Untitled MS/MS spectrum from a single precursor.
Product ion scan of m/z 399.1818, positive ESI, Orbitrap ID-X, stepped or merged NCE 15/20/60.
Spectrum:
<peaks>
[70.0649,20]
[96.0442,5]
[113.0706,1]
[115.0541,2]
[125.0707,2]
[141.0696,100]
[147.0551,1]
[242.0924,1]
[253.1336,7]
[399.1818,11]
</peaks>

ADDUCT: [M+H]+
NEUTRAL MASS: 398.1743
DIAGNOSTIC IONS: 70.0649 = pyrrolinium (proline/pyrrolidine immonium)
FORMULA: C24H22N4O2
RDBE: 16
SMILES: O=C(NCc1cccc2ccccc12)N1CCC(Oc2cnc3ccccc3n2)C1
NAME: N-[(naphthalen-1-yl)methyl]-3-(quinoxalin-2-yloxy)pyrrolidine-1-carboxamide
